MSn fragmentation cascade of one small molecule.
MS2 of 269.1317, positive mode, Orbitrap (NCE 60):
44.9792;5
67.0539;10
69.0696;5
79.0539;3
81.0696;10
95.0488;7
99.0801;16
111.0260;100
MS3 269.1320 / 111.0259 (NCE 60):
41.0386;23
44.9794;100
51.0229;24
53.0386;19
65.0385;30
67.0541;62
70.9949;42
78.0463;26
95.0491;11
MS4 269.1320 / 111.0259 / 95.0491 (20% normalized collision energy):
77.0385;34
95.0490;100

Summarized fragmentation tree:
C13H21N2O2S+, minus C7H14N2O2 gives C6H7S+
ADDUCT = [M+H]+
FORMULA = C13H20N2O2S
SMILES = N(Cc1sccc1C)C(=O)NCC1CCOCC1
